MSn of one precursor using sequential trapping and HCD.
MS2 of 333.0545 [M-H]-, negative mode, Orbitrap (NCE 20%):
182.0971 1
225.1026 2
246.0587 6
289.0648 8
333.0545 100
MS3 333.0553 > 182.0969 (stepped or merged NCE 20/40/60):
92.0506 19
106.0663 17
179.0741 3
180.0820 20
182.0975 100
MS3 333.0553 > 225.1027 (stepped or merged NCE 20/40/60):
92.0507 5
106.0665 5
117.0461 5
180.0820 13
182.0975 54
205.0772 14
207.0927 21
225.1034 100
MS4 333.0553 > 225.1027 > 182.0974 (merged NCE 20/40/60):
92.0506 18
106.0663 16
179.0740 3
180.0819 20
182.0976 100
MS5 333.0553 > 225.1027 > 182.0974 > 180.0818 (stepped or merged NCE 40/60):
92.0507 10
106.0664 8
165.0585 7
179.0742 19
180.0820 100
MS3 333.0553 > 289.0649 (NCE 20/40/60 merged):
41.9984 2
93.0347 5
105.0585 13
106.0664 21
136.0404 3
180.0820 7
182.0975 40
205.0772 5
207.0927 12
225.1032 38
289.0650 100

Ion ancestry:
C15H13N2O5S- -(CO2)-> C14H13N2O3S-
1. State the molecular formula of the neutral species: C15H14N2O5S
2. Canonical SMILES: Cc1cc(NS(=O)(=O)c2ccc(C(N)=O)cc2)ccc1C(=O)O
